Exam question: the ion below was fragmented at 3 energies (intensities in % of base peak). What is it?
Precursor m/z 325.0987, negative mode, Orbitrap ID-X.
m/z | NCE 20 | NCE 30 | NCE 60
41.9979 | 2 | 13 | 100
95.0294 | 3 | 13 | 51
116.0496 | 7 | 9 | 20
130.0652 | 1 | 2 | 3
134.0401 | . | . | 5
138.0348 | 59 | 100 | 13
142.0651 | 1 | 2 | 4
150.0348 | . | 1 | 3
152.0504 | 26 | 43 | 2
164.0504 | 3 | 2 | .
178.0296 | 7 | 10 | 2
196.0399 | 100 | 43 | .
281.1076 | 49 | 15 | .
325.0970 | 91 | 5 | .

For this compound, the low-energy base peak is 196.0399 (C12H6NO2-) and the high-energy base peak is 41.9979 (CNO-).
Which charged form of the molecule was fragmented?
[M-H]-
Key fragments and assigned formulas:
281.1076 C17H14FN2O-, 196.0399 C12H6NO2-, 116.0496 C8H6N-, 95.0294 C6H4F-, 41.9979 CNO-
Neutral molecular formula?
C18H15FN2O3
Assigned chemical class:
Benzene and substituted derivatives / Benzoic acids and derivatives
Top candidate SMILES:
O=C(NC(Cc1c[nH]c2ccccc12)C(=O)O)c1ccc(F)cc1
